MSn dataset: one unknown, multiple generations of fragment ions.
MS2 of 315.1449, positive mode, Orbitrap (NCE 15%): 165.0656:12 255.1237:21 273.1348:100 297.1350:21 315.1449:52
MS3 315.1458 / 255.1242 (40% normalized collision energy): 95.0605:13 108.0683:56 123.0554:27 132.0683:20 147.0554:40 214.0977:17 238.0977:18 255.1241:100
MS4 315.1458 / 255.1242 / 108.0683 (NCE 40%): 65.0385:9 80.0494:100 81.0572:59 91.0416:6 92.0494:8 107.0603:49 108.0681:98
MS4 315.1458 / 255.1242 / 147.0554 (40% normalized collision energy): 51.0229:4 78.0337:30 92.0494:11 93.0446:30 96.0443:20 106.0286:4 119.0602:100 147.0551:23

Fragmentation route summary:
C16H19N4O3+, minus C2H4O2 gives C14H15N4O+, minus C8H7N2O gives C6H8N2+
C16H19N4O3+, minus C2H4O2 gives C14H15N4O+, minus C6H8N2 gives C8H7N2O+
1. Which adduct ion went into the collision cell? [M+H]+
2. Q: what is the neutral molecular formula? C16H18N4O3
3. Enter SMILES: CC(=O)Nc1ccc(Oc2ccc(NC(C)=O)c(N)c2)cc1N
